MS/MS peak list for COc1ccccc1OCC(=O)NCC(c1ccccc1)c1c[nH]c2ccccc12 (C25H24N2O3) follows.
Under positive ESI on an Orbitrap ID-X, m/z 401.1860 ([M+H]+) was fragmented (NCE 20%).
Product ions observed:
mz: 120.0807; relInt: 7 | mz: 125.0596; relInt: 8 | mz: 132.0807; relInt: 20 | mz: 137.0597; relInt: 5 | mz: 182.0812; relInt: 4 | mz: 220.1120; relInt: 100 | mz: 284.1280; relInt: 61
